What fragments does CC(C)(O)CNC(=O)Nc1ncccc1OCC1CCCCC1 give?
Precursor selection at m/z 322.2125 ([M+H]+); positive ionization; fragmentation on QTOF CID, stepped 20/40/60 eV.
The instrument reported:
| mz | Abund | Ion |
| --- | --- | --- |
| 72.081 | 17 | C4H10N+ |
| 93.045 | 7 | C5H5N2+ |
| 94.029 | 22 | C5H4NO+ |
| 97.101 | 3 | C7H13+ |
| 111.056 | 94 | C5H7N2O+ |
| 137.035 | 98 | C6H5N2O2+ |
| 207.149 | 10 | C12H19N2O+ |
| 208.109 | 12 | C10H14N3O2+ |
| 233.129 | 32 | C13H17N2O2+ |
| 304.203 | 100 | C17H26N3O2+ |
| 322.214 | 82 | C17H28N3O3+ |
CCS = 179.9
